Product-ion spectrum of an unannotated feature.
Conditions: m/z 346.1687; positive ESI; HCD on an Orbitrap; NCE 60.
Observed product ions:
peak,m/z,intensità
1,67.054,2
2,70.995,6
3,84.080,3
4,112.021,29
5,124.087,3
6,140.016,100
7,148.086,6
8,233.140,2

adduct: [M+H]+
formula: C17H23N5OS
smiles: c1(C)cnc(N(C)C2CCCN(C(=O)c3sc(C)nc3C)C2)nc1
